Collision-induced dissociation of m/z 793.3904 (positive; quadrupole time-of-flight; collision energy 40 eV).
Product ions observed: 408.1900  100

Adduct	[2M+Na]+
Formula	C21H27N3O4
Fragments	408.1900 C21H27N3NaO4+
